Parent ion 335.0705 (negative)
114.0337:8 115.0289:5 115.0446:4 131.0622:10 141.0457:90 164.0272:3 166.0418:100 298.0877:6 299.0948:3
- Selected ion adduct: [M-H]-
- Mass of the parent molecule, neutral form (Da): 336.0778
- State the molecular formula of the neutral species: C18H13ClN4O
- Functional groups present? benzene ring, pyridine, pyrazole, pyrimidine
- Structure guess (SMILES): Cc1cccc2c(=O)[nH]c(C(Cl)=Cc3cnn4ccccc34)nc12
- MS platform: Bruker timsTOF Pro 2
- Which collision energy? 60 eV
- Collision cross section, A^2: 174.9
